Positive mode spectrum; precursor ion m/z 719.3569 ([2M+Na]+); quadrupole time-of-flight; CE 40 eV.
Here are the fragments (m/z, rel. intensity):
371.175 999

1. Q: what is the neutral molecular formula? C19H25FN2O3
